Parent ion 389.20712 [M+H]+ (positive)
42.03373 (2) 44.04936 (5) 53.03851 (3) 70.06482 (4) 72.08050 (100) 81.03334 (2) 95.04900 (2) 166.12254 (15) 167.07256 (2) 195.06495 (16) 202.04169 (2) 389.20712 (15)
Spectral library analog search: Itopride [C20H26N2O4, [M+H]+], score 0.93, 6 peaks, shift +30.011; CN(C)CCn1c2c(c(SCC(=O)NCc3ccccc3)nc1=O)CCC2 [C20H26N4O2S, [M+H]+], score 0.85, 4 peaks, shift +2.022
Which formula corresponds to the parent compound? C21H28N2O5
Formula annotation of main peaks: 195.06495 C10H11O4+; 166.12254 C10H16NO+; 72.08050 C4H10N+
How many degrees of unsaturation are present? 9
Class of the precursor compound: Benzene and substituted derivatives / Benzoic acids and derivatives
In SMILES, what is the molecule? COc1cc(C(=O)NCc2ccc(OCCN(C)C)cc2)cc(OC)c1OC
Identity: trimethobenzamide
Instrument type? Orbitrap ID-X, MSn scans merged into one pseudo-MS2
Which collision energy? NCE 20/30/40/60 merged
